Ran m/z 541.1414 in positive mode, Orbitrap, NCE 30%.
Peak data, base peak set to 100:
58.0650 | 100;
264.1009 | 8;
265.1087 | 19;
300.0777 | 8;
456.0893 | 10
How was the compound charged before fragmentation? [M+H]+
Mass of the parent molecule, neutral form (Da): 540.1347
What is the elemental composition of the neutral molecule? C25H25ClN6O4S
Q: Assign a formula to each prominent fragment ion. 456.0893 C21H19ClN5O3S+; 265.1087 C15H13N4O+; 58.0650 C3H8N+
What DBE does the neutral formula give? 16
Compound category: Organic acids and derivatives > Carboxylic acids and derivatives > Amino acids, peptides, and analogues
Structure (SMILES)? COc1ccc(Cl)c(Nc2nc3ccccc3nc2NS(=O)(=O)c2cccc(NC(=O)C(C)(C)N)c2)c1
Can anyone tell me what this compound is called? Pilaralisib
